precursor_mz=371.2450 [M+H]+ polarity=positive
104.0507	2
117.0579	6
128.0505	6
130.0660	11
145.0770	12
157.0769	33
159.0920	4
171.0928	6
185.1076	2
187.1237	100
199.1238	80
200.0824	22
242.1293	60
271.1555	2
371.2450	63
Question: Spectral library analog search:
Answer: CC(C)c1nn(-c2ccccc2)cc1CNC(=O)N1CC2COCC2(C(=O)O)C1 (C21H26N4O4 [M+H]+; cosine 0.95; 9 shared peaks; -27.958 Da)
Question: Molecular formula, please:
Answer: C21H30N4O2
Question: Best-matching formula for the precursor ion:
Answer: C21H31N4O2+
Question: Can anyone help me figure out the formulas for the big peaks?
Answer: 242.1293 C14H16N3O+; 200.0824 C11H10N3O+; 199.1238 C13H15N2+; 187.1237 C12H15N2+; 171.0928 C11H11N2+; 157.0769 C10H9N2+; 145.0770 C9H9N2+; 128.0505 C9H6N+
Question: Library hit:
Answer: 1-[(2,2-dimethyloxolan-3-yl)methyl]-3-{[1-phenyl-3-(propan-2-yl)-1H-pyrazol-4-yl]methyl}urea
Question: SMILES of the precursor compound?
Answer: CC(C)c1nn(-c2ccccc2)cc1CNC(=O)NCC1CCOC1(C)C
Question: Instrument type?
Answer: Bruker timsTOF Pro 2
Question: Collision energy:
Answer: 20/40/60 eV combined
Question: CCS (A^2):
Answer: 200.9
